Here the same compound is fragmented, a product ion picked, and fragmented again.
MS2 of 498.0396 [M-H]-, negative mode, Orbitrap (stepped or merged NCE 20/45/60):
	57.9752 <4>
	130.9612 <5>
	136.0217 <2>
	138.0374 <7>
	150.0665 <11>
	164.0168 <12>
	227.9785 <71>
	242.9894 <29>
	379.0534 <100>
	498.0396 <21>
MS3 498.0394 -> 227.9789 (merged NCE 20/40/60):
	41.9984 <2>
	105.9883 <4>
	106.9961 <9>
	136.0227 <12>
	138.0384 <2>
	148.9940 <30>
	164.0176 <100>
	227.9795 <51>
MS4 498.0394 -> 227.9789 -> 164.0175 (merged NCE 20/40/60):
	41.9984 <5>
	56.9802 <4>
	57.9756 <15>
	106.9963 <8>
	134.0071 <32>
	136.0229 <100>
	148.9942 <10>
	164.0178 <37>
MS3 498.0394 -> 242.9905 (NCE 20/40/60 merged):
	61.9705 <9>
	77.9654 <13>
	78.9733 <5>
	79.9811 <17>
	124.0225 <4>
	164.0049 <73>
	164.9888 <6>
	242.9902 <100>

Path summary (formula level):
C18H20N5O4S4- -(C10H14N4OS2)-> C8H6NO3S2- -(O2S)-> C8H6NOS-
C18H20N5O4S4- -(C10H13N3OS2)-> C8H7N2O3S2-
From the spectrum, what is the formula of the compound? C18H21N5O4S4. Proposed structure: CCSc1nnc(NC(=O)C2CCN(S(=O)(=O)c3ccc4c(c3)sc(=O)n4C)CC2)s1.
